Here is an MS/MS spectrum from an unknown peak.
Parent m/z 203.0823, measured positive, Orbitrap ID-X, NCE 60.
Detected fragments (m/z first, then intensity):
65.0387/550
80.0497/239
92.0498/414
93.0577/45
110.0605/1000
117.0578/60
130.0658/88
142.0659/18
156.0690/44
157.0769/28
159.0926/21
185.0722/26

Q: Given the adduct [M+H]+, what is the neutral mass? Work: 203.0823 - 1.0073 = 202.0750 Da.
Exam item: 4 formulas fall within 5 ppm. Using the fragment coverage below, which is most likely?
C6H13F3N2S -0.6 ppm, 0%
C8H11FN2O3 -1.7 ppm, 89%
C11H10N2O2 +3.9 ppm, 100%
C9H15O3P -4.2 ppm, 22%
Given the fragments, C11H10N2O2 is the most plausible formula (+3.9 ppm; RDBE 8).
Going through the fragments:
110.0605 C6H8NO+, loss of C5H3NO
93.0577 C6H7N+, loss of C5H4NO2
92.0498 C6H6N+, loss of C5H5NO2
80.0497 C5H6N+, loss of C6H5NO2
65.0387 C5H5+, loss of C6H6N2O2
For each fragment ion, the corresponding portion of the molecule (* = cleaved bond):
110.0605 *Cn1cccc1C(*)=O
93.0577 *Cc1ccccn1
92.0498 *Cc1ccccn1
80.0497 *c1ccccn1
Spectrum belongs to 1-(pyridin-2-ylmethyl)-1H-pyrrole-2-carboxylic acid (C11H10N2O2); structure given as O=C(O)c1cccn1Cc1ccccn1.
